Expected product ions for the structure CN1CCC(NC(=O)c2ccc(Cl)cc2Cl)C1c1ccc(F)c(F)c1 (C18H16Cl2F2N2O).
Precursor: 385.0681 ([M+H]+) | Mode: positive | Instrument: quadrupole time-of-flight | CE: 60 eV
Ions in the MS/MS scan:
108.9844:14[C6H2Cl+] 127.0359:25[C7H5F2+] 133.0453:20[C9H6F+] 144.9612:60[C6H3Cl2+] 153.0493:20 164.0435:9[C10H6F2+] 172.9561:100[C7H3Cl2O+] 172.9676:15 179.0549:9[C10H7F2N+] 180.0618:8[C10H8F2N+] 194.0781:11[C11H10F2N+] 196.0937:19[C11H12F2N+]
CCS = 189.8
